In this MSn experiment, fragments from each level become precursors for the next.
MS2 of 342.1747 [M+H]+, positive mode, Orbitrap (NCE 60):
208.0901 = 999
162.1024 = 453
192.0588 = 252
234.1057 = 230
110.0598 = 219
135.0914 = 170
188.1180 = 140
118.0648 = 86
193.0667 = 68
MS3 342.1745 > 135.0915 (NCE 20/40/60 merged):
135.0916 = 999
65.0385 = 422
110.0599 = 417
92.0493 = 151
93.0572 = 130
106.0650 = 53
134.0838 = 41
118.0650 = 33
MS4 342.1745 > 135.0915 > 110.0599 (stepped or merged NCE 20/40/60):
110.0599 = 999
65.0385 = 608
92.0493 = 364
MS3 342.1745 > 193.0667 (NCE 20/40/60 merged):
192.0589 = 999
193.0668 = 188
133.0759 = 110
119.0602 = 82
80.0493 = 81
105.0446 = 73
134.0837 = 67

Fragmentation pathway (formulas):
C18H24N5S+ -(C10H13N3S)-> C8H11N2+
C18H24N5S+ -(C9H13N2)-> C9H11N3S+
1. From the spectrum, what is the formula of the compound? C18H23N5S
2. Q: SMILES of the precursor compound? CSc1nc(C2CC2)cc(N2CCN(Cc3ccccn3)CC2)n1
